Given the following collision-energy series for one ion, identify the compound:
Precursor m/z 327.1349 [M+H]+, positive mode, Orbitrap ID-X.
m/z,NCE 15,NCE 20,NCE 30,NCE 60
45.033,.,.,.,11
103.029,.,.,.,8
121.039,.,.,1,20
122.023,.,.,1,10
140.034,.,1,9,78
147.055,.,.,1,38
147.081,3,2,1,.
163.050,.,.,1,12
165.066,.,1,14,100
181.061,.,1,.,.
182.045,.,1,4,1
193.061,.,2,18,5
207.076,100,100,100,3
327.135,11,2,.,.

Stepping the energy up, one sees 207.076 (C10H11N2O3+) lose its lead to 165.066 (C8H9N2O2+).
Fragment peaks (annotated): 207.076 C10H11N2O3+, 193.061 C9H9N2O3+, 165.066 C8H9N2O2+, 163.050 C8H7N2O2+, 147.055 C8H7N2O+, 122.023 C6H4NO2+, 121.039 C6H5N2O+, 45.033 C2H5O+. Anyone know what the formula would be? C18H18N2O4. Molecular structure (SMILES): COC(=O)c1cccc(C(=O)N2CCOc3ccccc3C2C)n1.
